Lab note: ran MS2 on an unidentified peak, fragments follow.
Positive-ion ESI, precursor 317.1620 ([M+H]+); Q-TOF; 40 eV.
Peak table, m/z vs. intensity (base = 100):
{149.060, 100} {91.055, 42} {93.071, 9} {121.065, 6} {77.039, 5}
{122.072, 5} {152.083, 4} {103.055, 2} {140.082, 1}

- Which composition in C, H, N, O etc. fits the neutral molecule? C16H20N4O3
- Identify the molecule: 3-methoxy-2-methyl-N-{[(2S,3S)-2-(1H-1,2,4-triazol-5-yl)oxolan-3-yl]methyl}benzamide
- What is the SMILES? C(NC(=O)c1cccc(OC)c1C)C1CCOC1c1ncn[nH]1
